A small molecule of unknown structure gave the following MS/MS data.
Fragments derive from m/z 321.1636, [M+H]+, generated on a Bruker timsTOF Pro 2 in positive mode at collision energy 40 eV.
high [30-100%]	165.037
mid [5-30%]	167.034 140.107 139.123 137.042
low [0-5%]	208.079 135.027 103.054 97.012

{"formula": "C17H24N2O2S", "smiles": "O=C(NCCN1CCCCCC1=O)c1csc2c1CCCC2", "name": "N-[2-(2-oxoazepan-1-yl)ethyl]-4,5,6,7-tetrahydro-1-benzothiophene-3-carboxamide"}
